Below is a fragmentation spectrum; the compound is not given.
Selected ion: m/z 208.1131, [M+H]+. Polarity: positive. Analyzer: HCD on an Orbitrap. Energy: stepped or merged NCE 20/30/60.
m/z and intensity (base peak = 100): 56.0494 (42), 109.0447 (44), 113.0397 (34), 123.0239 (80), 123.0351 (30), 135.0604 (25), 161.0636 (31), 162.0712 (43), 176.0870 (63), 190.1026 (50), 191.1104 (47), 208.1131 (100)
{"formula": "C12H14FNO", "smiles": "CCC(=NO)C(C)=Cc1ccc(F)cc1"}
